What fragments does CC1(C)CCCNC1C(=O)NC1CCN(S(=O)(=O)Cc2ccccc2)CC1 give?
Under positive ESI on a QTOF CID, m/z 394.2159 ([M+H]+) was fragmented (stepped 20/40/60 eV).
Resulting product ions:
MINOR: 96.081 [C6H10N+] 97.089 [C6H11N+] 202.159 | MODERATE: 84.081 [C5H10N+] 91.055 [C7H7+] | MAJOR: 112.113 [C7H14N+] 394.217 [C20H32N3O3S+]
CCS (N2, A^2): 190.7
